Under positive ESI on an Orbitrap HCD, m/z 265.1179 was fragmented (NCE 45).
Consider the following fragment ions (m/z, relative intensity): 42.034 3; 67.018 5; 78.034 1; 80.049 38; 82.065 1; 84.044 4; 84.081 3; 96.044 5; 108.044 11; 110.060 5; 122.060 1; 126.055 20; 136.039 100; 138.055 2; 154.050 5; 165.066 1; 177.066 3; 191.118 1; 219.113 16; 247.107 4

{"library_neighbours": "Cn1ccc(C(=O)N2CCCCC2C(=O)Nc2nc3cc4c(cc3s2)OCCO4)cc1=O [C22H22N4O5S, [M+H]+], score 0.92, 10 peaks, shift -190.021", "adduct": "[M+H]+", "neutral_mass": "264.1110", "formula": "C13H16N2O4", "smiles": "C(=O)(O)C1CCCN(C(=O)c2ccn(C)c(=O)c2)C1"}
